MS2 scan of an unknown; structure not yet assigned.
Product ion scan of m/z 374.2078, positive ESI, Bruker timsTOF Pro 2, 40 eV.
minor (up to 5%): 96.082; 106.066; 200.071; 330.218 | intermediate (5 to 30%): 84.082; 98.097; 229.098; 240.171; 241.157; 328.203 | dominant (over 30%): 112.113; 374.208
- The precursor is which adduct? [M+H]+
- What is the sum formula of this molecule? C20H27N3O4
- Tentative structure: CCN1CCCC1CN1CC(C(=O)NC(C(=O)O)c2ccccc2)CC1=O
